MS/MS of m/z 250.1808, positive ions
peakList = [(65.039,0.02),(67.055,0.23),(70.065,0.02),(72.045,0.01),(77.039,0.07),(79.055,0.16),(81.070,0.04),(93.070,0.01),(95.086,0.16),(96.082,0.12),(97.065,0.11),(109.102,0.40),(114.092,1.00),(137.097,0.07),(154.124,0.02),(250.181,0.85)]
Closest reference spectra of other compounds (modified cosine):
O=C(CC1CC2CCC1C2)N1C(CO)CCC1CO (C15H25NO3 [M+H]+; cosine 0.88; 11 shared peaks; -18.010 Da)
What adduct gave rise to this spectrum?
[M+H]+
Formula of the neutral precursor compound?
C15H23NO2
Main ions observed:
114.092 C6H12NO+; 109.102 C8H13+; 97.065 C6H9O+; 96.082 C6H10N+; 95.086 C7H11+; 79.055 C6H7+; 77.039 C6H5+; 67.055 C5H7+
Precursor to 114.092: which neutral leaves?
C9H12O
Identify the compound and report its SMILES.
O=C(CC1CC2CCC1C2)NC1CC2CCC1O2
Which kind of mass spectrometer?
Bruker timsTOF Pro 2
CE:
stepped 20/40/60 eV
Collision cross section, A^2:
161.3
